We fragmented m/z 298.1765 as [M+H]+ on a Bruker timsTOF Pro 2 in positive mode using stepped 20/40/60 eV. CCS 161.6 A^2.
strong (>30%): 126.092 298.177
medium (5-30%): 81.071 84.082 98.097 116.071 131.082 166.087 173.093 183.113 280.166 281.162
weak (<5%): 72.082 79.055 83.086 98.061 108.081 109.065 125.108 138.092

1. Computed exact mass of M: 297.1689
2. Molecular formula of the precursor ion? C14H24N3O4+
3. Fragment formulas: 280.166 C14H22N3O3+; 183.113 C9H15N2O2+; 126.092 C7H12NO+
4. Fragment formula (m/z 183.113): C9H15N2O2+
5. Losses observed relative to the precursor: H2O (water) to 280.166
6. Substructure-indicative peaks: 84.082 = tetrahydropyridinium (piperidine type)
7. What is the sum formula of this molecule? C14H23N3O4
8. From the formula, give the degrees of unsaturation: 5
9. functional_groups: amide; lactam
10. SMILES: CC(=O)N1CC(OCC(=O)NC2CCC(=O)NC2(C)C)C1
11. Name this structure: 2-[(1-acetylazetidin-3-yl)oxy]-N-(2,2-dimethyl-6-oxopiperidin-3-yl)acetamide
